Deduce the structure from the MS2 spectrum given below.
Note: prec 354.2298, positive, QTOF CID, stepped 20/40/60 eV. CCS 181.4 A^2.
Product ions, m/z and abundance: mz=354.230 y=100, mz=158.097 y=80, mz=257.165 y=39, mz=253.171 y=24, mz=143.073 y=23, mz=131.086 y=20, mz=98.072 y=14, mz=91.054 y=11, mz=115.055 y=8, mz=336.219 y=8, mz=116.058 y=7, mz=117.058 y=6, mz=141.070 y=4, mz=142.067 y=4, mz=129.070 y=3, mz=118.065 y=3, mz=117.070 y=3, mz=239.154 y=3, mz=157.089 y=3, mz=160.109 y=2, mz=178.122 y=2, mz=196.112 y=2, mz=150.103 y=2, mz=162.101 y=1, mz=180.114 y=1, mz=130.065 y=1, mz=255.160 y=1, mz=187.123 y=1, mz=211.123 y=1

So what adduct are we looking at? [M+H]+. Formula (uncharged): C20H27N5O. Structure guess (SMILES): Cn1cnnc1CC1(O)CCCN(Cc2ccccc2C(C)(C)C#N)C1.
